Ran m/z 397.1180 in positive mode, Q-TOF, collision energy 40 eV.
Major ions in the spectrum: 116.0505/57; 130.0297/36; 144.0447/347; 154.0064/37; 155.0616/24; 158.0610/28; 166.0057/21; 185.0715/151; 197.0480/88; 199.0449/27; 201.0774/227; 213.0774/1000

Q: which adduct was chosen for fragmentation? [M+H]+. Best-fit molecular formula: C19H17ClN6O2. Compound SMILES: CNC(=O)c1ccc(NCc2nnc3n(C)c(=O)c4ccccc4n23)cc1Cl.
